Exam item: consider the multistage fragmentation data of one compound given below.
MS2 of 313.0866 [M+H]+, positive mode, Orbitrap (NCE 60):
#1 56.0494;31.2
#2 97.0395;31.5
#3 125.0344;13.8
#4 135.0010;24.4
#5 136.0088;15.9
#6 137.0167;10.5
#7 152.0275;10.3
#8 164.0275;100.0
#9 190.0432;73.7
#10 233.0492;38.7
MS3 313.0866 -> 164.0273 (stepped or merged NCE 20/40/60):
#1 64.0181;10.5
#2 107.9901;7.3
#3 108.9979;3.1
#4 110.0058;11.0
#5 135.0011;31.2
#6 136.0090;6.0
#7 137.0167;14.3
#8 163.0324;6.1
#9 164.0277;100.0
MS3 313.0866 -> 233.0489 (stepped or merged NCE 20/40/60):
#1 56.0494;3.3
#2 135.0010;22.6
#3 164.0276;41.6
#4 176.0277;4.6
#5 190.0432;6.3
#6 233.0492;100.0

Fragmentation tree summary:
C14H13N6OS+ -(C7H7N3O)-> C7H6N3S+
C14H13N6OS+ -(C4H4N2)-> C10H9N4OS+
{"formula": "C14H12N6OS", "smiles": "O=C(NC1CN(c2ncnc3ccsc23)C1)c1cnccn1"}
